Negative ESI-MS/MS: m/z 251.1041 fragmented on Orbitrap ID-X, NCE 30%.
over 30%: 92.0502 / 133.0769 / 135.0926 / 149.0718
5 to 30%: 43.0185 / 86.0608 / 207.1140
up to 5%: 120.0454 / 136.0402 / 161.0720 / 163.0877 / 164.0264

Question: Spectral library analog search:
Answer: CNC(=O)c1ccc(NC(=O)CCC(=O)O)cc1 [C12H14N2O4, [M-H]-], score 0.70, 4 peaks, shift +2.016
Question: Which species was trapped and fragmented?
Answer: [M-H]-
Question: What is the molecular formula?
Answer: C12H16N2O4
Question: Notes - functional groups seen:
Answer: carboxylic acid, amide, alcohol, pyridine
Question: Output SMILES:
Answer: Cc1nc(C(=O)N(C)CC(C)O)ccc1C(=O)O
